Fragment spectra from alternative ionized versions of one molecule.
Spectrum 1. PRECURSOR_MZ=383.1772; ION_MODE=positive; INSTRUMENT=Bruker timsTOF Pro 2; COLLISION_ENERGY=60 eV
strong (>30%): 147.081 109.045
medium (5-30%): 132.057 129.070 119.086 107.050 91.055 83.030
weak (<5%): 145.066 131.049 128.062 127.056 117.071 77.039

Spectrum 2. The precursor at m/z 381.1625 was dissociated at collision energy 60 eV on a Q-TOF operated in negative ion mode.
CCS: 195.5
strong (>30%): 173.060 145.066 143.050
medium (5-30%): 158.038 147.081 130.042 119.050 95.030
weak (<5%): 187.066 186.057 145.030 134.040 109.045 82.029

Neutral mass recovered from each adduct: 382.1699 from 383.1772 as [M+H]+; 382.1698 from 381.1625 as [M-H]-.
Question: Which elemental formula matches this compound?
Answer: C22H23FN2O3
Question: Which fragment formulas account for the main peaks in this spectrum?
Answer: from the [M-H]- precursor, 173.060 C11H9O2-; 145.066 C10H9O-; 143.050 C10H7O-; 130.042 C9H6O-; 119.050 C8H7O-
Question: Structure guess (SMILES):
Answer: O=C1CN(C(=O)C2CCCc3c(O)cccc32)CCN1Cc1cccc(F)c1
